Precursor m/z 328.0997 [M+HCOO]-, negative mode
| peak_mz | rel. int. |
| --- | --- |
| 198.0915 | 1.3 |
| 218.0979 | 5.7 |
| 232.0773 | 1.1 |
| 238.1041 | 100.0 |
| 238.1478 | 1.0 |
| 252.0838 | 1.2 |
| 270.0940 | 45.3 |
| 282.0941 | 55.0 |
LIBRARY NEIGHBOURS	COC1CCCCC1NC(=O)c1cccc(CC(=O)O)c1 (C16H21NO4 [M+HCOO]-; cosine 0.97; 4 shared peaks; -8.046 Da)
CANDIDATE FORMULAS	C14H15F2NO3 (-1.8 ppm), C11H22ClNO3S (+2.1 ppm), C9H21N3O3S2 (-3.3 ppm), C9H13N7O4 (-5.0 ppm); 16 CHNOPSFCl formulas within 5 ppm
FORMULA	C14H15F2NO3
PRECURSOR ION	C15H16F2NO5-
FRAGMENTS	282.0941 C14H14F2NO3-, 270.0940 C13H14F2NO3-, 238.1041 C13H14F2NO-, 218.0979 C13H13FNO-
SMILES	CC(F)(F)C1(C(=O)Nc2cccc(CC(=O)O)c2)CC1
INSTRUMENT	Orbitrap ID-X
COLLISION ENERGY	NCE 20
